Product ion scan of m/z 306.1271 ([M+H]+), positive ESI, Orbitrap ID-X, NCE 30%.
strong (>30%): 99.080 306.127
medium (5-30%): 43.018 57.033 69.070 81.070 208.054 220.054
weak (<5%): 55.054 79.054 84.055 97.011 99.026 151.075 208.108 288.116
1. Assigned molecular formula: C15H19N3O2S
2. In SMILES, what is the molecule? c1c(NC(=O)Cc2cccs2)cnn1CC1CCOCC1
